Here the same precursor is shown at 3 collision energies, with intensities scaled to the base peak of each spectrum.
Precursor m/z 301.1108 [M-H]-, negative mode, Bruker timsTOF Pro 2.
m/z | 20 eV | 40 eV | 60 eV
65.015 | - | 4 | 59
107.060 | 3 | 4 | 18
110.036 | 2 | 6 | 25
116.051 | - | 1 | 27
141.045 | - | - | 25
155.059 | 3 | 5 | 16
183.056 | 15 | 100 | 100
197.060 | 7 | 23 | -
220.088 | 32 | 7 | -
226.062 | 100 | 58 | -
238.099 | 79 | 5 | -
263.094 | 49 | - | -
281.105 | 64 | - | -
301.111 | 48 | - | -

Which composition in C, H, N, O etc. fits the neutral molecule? C15H15FN4O2
Tentative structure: C1CC1N(Cc1ccccc1F)C(=O)c1cc(C(N)=O)[nH]n1
